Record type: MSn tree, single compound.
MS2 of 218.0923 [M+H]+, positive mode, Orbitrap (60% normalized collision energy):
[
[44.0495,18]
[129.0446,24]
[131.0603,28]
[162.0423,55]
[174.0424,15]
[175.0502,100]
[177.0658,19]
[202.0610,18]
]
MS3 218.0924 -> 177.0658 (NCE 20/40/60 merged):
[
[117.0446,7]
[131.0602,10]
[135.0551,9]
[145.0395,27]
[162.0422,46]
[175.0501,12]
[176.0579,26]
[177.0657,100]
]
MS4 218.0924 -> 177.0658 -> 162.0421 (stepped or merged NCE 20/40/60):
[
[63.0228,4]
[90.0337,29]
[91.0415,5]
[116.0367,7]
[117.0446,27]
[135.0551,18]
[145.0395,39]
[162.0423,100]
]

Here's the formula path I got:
C11H12N3O2+ -(C2H3N)-> C9H9N2O2+ -(CH3)-> C8H6N2O2+
1. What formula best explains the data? C11H11N3O2
2. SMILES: CN(C)c1ncnc2cc(C(=O)O)ccc12
